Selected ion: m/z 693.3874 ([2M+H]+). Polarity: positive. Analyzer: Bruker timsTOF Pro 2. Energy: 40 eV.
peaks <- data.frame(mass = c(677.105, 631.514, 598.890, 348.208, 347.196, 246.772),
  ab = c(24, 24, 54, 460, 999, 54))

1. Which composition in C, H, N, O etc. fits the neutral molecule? C19H26N2O4
